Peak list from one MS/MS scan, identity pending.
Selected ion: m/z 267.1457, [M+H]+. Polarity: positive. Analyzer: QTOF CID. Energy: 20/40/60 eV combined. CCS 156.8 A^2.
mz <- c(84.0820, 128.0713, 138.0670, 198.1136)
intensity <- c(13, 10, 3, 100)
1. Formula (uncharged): C12H18N4O3
2. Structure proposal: O=C(O)C1CCCCN1C(=O)CCCn1cncn1
3. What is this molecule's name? (2R)-1-[4-(1H-1,2,4-triazol-1-yl)butanoyl]piperidine-2-carboxylic acid
